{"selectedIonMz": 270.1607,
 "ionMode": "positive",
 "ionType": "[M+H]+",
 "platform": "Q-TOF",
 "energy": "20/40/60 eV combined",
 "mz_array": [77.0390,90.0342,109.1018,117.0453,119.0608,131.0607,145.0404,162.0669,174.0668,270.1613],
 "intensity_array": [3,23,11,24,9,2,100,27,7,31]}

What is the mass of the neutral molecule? 269.1528
Give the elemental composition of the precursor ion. C16H20N3O+
Q: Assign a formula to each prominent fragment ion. 174.0668 C9H8N3O+, 119.0608 C7H7N2+, 117.0453 C7H5N2+, 90.0342 C6H4N+
Formula: C16H19N3O
What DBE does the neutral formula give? 9
Putative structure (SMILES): Cc1nc(-c2ccccc2)ccc1C(=O)NC(C)CN
